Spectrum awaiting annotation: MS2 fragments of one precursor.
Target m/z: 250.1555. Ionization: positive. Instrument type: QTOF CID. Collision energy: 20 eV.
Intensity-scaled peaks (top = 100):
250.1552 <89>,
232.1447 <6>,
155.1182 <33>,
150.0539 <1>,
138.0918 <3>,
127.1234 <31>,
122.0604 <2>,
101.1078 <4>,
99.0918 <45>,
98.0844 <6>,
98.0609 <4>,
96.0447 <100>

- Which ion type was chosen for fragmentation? [M+H]+
- Based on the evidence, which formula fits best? C13H19N3O2
- Can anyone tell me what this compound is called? 1-(2-methylpiperazin-1-yl)-2-(pyridin-3-yloxy)propan-1-one
- Structure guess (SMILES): CC(Oc1cccnc1)C(=O)N1CCNCC1C
